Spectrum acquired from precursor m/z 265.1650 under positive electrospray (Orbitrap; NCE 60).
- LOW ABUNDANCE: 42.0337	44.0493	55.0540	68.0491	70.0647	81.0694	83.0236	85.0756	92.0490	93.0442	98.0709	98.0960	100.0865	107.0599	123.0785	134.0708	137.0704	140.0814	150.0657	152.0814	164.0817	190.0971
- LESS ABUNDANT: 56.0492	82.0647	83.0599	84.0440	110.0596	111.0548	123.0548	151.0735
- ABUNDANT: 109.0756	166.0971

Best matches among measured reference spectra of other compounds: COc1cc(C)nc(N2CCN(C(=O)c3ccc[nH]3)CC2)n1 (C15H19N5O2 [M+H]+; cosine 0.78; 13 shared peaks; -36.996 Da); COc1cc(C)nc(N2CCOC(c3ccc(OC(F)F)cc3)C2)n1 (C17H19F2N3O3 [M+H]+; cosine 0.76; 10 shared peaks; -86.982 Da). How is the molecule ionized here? [M+H]+. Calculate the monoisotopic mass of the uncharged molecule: 264.1586. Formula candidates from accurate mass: C13H28OS2 (-1.6 ppm), C12H24O6 (+1.6 ppm), C13H20N4O2 (-3.4 ppm); 4 CHNOPSFCl formulas within 5 ppm. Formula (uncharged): C13H20N4O2. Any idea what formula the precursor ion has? C13H21N4O2+. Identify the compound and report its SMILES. Cc1cc(OC)nc(N2CCNC(=O)C2CCC)n1.
